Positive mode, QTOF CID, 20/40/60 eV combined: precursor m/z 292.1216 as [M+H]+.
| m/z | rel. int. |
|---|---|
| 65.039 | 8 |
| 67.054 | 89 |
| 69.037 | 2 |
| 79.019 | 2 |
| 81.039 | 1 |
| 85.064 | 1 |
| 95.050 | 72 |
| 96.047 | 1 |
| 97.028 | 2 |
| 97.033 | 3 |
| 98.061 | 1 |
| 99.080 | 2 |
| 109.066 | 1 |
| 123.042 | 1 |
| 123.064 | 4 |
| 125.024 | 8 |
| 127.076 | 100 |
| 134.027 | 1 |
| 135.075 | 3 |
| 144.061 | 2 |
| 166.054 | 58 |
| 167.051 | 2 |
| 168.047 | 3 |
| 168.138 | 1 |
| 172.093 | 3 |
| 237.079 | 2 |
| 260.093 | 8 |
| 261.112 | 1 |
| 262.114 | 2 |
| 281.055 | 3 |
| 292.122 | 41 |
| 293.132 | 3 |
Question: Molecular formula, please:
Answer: C12H21NO5S
Question: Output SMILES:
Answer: COC1CCC(C(=O)NC2CS(=O)(=O)CC2OC)C1
